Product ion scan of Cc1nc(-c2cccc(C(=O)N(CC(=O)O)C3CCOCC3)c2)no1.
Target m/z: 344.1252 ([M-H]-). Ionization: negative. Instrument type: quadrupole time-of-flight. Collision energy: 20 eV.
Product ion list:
[83.0259, 0.07],[173.0698, 0.09],[231.1144, 0.36],[256.1094, 0.49],[258.1250, 0.83],[298.1202, 0.06],[300.1359, 0.46],[344.1257, 1.00].
